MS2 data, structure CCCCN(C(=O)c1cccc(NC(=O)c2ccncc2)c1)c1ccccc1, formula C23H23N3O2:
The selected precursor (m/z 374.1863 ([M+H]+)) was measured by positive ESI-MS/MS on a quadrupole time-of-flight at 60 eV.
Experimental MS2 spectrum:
# <5%
92.049 [C6H6N+],115.055 [C9H7+],152.050
# 5-30%
169.077 [C11H9N2+],78.034 [C5H4N+],79.041 [C5H5N+],225.067 [C13H9N2O2+],179.061 [C12H7N2+],93.034,168.068 [C11H8N2+],142.066 [C10H8N+],77.039 [C6H5+],65.039,170.060 [C11H8NO+]
# >30%
106.029 [C6H4NO+],197.071 [C12H9N2O+]
